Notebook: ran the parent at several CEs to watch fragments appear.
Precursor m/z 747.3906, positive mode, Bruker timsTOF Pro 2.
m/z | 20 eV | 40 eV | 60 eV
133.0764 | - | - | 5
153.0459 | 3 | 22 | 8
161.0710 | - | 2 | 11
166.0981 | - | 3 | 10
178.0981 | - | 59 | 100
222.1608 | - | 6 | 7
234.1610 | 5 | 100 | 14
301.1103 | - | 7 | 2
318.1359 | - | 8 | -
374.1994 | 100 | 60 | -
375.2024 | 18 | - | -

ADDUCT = [2M+H]+
FRAGMENTS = 161.0710 C9H9N2O+; 153.0459 C7H6FN2O+
FORMULA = C19H24FN5O2
SMILES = Cn1cc(C2C(CNC(=O)c3ncccc3F)CC(=O)N2C(C)(C)C)cn1
